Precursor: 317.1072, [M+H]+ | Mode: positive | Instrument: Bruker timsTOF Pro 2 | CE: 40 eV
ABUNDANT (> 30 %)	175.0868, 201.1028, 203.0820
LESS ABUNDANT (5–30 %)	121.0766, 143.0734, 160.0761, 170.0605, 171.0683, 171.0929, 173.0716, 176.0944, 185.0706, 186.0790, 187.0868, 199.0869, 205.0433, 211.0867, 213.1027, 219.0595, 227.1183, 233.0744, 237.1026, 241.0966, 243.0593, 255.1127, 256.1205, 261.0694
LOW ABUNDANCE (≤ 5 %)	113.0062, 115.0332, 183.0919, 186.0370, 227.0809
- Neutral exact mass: 316.0994
- Precursor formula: C15H17N4O2S+
- Label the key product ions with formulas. 203.0820 C11H11N2O2+, 175.0868 C10H11N2O+, 121.0766 C7H9N2+
- Which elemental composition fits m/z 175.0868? C10H11N2O+
- Single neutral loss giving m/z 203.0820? C4H6N2S
- Candidate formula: C15H16N4O2S
- In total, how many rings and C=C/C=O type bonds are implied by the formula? 10
- Detected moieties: amide; lactam; benzene ring
- Top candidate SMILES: CCc1nnsc1C(=O)Nc1ccc(N2CCCC2=O)cc1
